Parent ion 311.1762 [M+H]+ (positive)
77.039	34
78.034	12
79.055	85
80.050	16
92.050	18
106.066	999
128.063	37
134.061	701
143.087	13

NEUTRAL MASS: 310.1681
CANDIDATE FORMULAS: C19H22N2O2 (+2.6 ppm), C16H26ClF3 (+4.5 ppm), C14H28FO4P (-6.5 ppm), C15H28ClFO3 (-7.0 ppm), C16H23F5 (-9.9 ppm); 25 CHNOPSFCl formulas within 10 ppm
FORMULA: C19H22N2O2
FRAGMENTS: 134.061 C8H8NO+; 106.066 C7H8N+; 79.055 C6H7+
DIAGNOSTIC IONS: 77.039 = phenyl
SMILES: O=C(NCC1CCOC1c1ccccc1)c1cccn1C1CC1
INSTRUMENT: Bruker timsTOF Pro 2
COLLISION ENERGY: 40 eV
CCS: 174.1
